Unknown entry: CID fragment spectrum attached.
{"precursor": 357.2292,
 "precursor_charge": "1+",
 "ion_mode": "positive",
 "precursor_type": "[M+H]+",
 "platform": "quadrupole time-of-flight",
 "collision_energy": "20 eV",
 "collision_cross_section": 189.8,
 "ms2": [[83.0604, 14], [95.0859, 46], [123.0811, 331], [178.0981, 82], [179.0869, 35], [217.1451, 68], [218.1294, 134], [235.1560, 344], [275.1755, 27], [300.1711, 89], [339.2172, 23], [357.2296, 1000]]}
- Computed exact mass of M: 356.2212
- What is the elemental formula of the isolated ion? C20H29N4O2+
- For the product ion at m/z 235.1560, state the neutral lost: C8H10O
- What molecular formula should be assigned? C20H28N4O2
- Name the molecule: 2-cyclopentylidene-N-[(2R,3R)-1-cyclopropyl-2-(1-methyl-1H-imidazol-2-yl)-6-oxopiperidin-3-yl]propanamide
- Please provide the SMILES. CC(C(=O)NC1CCC(=O)N(C2CC2)C1c1nccn1C)=C1CCCC1
